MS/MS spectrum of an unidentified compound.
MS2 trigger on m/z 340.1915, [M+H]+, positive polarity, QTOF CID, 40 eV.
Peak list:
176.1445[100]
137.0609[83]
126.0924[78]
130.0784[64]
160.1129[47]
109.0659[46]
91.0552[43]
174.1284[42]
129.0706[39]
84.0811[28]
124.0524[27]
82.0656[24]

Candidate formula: C21H25NO3
Annotation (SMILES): COc1ccc(OCC(=O)N2CCC(Cc3ccccc3)CC2)cc1
